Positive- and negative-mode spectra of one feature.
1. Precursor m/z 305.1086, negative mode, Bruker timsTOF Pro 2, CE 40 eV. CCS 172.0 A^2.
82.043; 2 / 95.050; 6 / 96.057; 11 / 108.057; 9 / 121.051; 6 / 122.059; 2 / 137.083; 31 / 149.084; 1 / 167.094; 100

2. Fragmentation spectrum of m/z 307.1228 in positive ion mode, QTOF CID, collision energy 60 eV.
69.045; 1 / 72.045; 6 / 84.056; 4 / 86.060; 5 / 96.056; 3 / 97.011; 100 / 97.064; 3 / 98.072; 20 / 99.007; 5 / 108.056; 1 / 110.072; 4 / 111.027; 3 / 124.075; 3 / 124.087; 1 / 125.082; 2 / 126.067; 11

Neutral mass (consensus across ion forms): 306.1159 from 305.1086 as [M-H]-; 306.1155 from 307.1228 as [M+H]+
{"formula": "C14H18N4O2S", "fragments": "from the [M+H]+ precursor, 126.067 C5H8N3O+; 98.072 C4H8N3+; 97.011 C5H5S+; 86.060 C4H8NO+; 72.045 C3H6NO+", "smiles": "Cc1n[nH]c(C2CN(C(=O)CCc3cccs3)CCO2)n1"}
